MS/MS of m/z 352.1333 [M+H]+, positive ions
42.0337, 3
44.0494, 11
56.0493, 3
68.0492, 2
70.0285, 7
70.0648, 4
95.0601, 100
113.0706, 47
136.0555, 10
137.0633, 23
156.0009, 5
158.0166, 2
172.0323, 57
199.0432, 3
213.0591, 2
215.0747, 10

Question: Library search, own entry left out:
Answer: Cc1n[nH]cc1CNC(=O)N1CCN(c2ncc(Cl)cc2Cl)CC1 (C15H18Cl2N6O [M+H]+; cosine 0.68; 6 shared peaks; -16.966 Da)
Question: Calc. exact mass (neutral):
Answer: 351.1262
Question: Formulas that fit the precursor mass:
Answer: C16H19ClFN5O (-0.5 ppm), C13H19F6NO3 (-2.5 ppm), C14H26NO5PS (-2.6 ppm), C19H17F4NO (+4.0 ppm), C12H25F3NO3PS (+4.4 ppm); 37 CHNOPSFCl formulas within 5 ppm
Question: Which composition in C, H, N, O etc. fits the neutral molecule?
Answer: C16H19ClFN5O
Question: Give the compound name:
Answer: 4-(2-chloro-4-fluorophenyl)-N-[(3-methyl-1H-pyrazol-5-yl)methyl]piperazine-1-carboxamide
Question: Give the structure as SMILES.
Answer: Cc1cc(CNC(=O)N2CCN(c3ccc(F)cc3Cl)CC2)n[nH]1
Question: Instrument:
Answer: Orbitrap ID-X
Question: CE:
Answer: NCE 60
